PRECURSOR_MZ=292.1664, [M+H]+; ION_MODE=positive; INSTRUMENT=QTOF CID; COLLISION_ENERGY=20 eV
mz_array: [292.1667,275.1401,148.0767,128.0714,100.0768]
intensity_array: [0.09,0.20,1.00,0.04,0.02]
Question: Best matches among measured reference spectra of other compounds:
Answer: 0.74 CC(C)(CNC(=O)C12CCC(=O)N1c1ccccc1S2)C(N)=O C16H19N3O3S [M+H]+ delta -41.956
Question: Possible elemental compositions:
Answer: C13H26NO4P (-2.8 ppm), C15H21N3O3 (+2.9 ppm), C15H21F4N (-6.5 ppm), C10H21F4N3O2 (+7.3 ppm), C8H18FN9O2 (+8.2 ppm); 15 CHNOPSFCl formulas within 10 ppm
Question: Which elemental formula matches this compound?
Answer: C15H21N3O3
Question: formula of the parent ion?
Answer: C15H22N3O3+
Question: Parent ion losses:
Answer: H3N (ammonia) to 275.1401
Question: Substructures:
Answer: amide; secondary amine; benzene ring
Question: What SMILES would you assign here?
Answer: CC(C)(CNC(=O)C1NCCOc2ccccc21)C(N)=O
